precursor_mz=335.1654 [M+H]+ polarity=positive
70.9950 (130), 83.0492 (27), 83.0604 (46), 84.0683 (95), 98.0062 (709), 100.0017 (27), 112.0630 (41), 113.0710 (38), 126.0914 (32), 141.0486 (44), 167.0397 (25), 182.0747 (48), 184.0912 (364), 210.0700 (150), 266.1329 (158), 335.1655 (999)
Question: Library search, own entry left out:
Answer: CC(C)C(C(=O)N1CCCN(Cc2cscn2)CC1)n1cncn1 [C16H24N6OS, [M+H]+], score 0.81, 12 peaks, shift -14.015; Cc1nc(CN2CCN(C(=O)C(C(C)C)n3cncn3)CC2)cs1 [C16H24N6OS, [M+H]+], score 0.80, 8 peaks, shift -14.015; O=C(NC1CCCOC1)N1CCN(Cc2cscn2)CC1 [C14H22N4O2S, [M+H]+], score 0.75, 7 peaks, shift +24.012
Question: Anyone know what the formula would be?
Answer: C15H22N6OS
Question: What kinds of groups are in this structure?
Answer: amide, tertiary amine, piperazine, thiazole
Question: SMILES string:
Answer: CC(C)C(C(=O)N1CCN(Cc2cscn2)CC1)n1cncn1
Question: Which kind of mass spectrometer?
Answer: Bruker timsTOF Pro 2
Question: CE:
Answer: stepped 20/40/60 eV
Question: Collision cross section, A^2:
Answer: 178.8
